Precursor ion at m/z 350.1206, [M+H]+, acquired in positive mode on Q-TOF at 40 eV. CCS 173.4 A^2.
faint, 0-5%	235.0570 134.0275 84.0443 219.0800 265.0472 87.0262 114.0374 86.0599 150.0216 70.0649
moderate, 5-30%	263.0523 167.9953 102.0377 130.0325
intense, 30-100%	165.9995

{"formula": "C13H23N3O4S2", "smiles": "O=C(C1CCCN1S(=O)(=O)N1CCOCC1)N1CCSCC1"}
